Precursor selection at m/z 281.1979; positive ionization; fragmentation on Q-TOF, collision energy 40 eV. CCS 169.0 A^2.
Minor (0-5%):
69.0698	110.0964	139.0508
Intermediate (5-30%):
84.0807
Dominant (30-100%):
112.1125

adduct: [M+H]+
candidate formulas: C11H25FN4O3 (-1.6 ppm), C14H24N4O2 (+2.5 ppm), C12H29N2O3P (-3.4 ppm), C9H25ClN8 (+5.5 ppm); 7 CHNOPSFCl formulas within 10 ppm
formula: C14H24N4O2
precursor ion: C14H25N4O2+
smiles: C1CN(CC)CCC1N(C)C(=O)c1cc(OCC)[nH]n1
